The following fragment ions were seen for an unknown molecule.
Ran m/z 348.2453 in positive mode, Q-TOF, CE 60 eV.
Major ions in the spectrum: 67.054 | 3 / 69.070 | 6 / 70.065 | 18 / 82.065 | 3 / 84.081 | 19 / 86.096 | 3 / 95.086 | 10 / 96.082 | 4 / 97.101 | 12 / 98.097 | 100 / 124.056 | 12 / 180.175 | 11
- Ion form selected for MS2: [M+H]+
- What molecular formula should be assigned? C20H30FN3O
- Structure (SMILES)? NC(=O)C(NC1CCN(CC2CCCCC2)CC1)c1ccc(F)cc1
